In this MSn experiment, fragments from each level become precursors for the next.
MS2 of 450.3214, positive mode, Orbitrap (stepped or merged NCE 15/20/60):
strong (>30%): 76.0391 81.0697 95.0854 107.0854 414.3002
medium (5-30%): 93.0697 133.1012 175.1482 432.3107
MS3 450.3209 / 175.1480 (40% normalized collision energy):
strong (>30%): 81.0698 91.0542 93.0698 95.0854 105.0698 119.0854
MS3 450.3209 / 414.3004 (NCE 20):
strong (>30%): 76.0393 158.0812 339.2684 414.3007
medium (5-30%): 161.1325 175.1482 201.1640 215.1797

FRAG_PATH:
C26H44NO5+, minus C13H25NO5 gives C13H19+
C26H44NO5+, minus H4O2 gives C26H40NO3+
What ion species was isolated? [M+H]+. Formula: C26H43NO5. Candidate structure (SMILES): C12C(O)CC3CC(O)CCC3(C)C1CCC1(C)C(C(C)CCC(=O)NCC(=O)O)CCC21. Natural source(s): Homo sapiens.
